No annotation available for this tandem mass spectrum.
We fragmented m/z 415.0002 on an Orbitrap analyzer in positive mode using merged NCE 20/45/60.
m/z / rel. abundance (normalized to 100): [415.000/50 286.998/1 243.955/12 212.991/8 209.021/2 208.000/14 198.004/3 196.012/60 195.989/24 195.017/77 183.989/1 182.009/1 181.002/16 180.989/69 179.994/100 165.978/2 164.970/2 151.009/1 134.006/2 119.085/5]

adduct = [M+H]+
formula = C16H15ClN2O3S3
smiles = CSc1nc2ccc(S(=O)(=O)NCCOc3ccc(Cl)cc3)cc2s1
